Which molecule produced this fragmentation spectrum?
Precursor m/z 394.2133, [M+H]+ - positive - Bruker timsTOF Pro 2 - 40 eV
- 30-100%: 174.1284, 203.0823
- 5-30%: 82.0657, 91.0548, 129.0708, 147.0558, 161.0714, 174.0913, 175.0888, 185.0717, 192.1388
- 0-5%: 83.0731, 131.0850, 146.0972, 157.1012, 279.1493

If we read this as [M+H]+, the neutral should be 394.2133 - 1.0073 = 393.2060 Da.
Exam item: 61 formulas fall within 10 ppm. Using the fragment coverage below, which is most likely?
C16H27N9OS +0.2 ppm, 100%
C20H28FN3O4 -0.9 ppm, 100%
C23H27N3O3 +2.0 ppm, 100%
C18H28ClN7O +4.2 ppm, 100%
C17H28N7O2P +4.6 ppm, 100%
Rather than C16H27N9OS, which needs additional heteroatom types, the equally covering C23H27N3O3 is selected (+2.0 ppm, RDBE 12).
Candidate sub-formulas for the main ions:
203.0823 C11H11N2O2+, loss of C12H17NO
192.1388 C12H18NO+, loss of C11H10N2O2
185.0717 C11H9N2O+, loss of C12H19NO2
175.0888 C10H11N2O+, loss of C13H17NO2
174.1284 C12H16N+, loss of C11H12N2O3
174.0913 C11H12NO+, loss of C12H16N2O2
147.0558 C8H7N2O+, loss of C15H21NO2
91.0548 C7H7+, loss of C16H21N3O3; benzyl/tropylium
82.0657 C5H8N+, loss of C18H20N2O3
Each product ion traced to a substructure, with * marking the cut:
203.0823 *C(=O)CCCc1ccc2[nH]c(=O)[nH]c2c1
192.1388 *N1CCCC(CO)(c2ccccc2)C1
175.0888 *CCCc1ccc2[nH]c(=O)[nH]c2c1
174.1284 *CC1(c2ccccc2)CCCN(*)C1
The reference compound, O=C(CCCc1ccc2[nH]c(=O)[nH]c2c1)N1CCCC(CO)(c2ccccc2)C1, has the formula C23H27N3O3.
